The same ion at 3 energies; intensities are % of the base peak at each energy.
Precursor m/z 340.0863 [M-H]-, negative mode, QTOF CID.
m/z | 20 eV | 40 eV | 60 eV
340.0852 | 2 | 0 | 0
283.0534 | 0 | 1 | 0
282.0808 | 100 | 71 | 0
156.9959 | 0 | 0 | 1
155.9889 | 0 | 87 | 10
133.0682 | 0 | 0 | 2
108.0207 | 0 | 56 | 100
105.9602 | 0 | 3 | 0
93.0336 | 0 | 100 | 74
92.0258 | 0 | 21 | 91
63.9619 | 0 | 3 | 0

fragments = 282.0808 C13H16NO4S-, 155.9889 C6H4O3S-, 93.0336 C6H5O-, 92.0258 C6H4O-
formula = C15H19NO6S
smiles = c1cc(S(=O)(=O)NC23CC2COC3(C)C)ccc1OCC(=O)O
